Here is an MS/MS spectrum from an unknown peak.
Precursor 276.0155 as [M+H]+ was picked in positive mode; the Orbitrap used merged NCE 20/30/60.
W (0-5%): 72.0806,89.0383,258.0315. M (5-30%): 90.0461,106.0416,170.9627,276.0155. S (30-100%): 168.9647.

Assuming [M+H]+, subtracting the adduct gives 276.0155 - 1.0073 = 275.0082 Da for the neutral.
Elemental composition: C11H15BrClN, +2.1 ppm, RDBE 4.
MS2 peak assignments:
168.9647 C7H6Br+, loss of C4H10ClN
106.0416 C4H9ClN+, loss of C7H7Br
90.0461 C7H6+, loss of C4H10BrClN
89.0383 C7H5+, loss of C4H11BrClN
Suggested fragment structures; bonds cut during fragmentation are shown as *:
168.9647 *Cc1ccccc1Br
106.0416 *N(CC)CCCl
90.0461 *Cc1ccccc1*
89.0383 *Cc1ccccc1*
Identified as DSP 4 (C11H15BrClN); SMILES: N(CC)(CCCl)Cc1ccccc1Br
